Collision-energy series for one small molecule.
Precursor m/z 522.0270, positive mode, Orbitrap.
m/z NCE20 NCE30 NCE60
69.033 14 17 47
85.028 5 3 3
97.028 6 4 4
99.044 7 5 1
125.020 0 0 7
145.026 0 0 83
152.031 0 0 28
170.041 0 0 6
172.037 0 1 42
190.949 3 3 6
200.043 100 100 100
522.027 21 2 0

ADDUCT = [M+H]+
FRAGMENTS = 69.033 C4H5O+
FORMULA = C20H16Cl2F3N3O4S
CLASS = Azoles / Triazoles
SMILES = OCC1OC(Sc2ccc(Cl)c(Cl)c2)C(O)C(n2cc(-c3cc(F)c(F)c(F)c3)nn2)C1O
